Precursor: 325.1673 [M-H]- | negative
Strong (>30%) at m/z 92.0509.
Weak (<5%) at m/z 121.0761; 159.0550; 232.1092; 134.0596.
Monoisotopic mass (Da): 326.1743. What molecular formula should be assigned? C18H22N4O2. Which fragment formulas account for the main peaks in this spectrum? 159.0550 C9H7N2O-; 121.0761 C7H9N2-; 92.0509 C6H6N-. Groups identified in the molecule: amide; pyridine; pyrazole. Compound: N-[(2R,3S)-2-[1-(cyclopropylmethyl)-1H-pyrazol-4-yl]oxolan-3-yl]-4-methylpyridine-3-carboxamide. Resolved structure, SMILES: Cc1ccncc1C(=O)NC1CCOC1c1cnn(CC2CC2)c1. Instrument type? Bruker timsTOF Pro 2. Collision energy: 40 eV. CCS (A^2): 183.0.
